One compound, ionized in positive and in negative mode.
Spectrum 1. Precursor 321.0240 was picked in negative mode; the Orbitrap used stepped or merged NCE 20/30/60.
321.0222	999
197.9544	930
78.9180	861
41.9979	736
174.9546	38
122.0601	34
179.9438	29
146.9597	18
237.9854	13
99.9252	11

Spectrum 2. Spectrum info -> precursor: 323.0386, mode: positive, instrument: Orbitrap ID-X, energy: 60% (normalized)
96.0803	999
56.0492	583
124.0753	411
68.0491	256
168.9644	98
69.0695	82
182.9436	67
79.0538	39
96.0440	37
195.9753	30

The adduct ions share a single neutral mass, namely 322.0313 from 321.0240 as [M-H]-, 322.0313 from 323.0386 as [M+H]+.
Q: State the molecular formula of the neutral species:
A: C14H15BrN2O2
Q: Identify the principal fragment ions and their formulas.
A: from the [M-H]- precursor, 197.9544 C7H5BrNO-; 122.0601 C7H8NO-; 78.9180 Br-; 41.9979 CNO-
Q: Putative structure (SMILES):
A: O=C(NC1CC(=O)N(C2CC2)C1)c1ccc(Br)cc1
